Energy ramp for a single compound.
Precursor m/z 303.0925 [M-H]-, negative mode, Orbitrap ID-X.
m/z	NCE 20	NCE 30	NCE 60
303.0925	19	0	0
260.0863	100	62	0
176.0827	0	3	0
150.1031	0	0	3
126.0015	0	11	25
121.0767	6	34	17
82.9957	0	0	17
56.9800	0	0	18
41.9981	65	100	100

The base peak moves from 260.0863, C13H14N3OS-, at the lowest energy to 41.9981, CNO-, at the highest.
Formula	C14H16N4O2S
Smiles	NC(=O)c1ccc(C(=O)N2CCC(c3ncc[nH]3)CC2)s1
